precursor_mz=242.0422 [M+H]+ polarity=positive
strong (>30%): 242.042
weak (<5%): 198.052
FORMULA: C11H6F3NO2
RDBE: 8
SMILES: O=C(O)c1cnc2ccccc2c1C(F)(F)F
INSTRUMENT: Orbitrap ID-X
COLLISION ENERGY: NCE 20%
